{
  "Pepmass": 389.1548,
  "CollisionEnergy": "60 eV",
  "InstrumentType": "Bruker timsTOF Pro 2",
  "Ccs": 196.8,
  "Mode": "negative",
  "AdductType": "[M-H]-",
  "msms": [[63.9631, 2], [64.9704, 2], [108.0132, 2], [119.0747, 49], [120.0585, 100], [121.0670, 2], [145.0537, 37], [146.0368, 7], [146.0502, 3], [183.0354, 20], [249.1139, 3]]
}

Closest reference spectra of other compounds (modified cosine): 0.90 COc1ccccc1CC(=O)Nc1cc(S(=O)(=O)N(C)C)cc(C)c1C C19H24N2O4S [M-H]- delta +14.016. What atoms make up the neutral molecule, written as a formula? C20H26N2O4S. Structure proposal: COc1ccc(C)cc1CC(=O)Nc1cc(S(=O)(=O)N(C)C)cc(C)c1C.
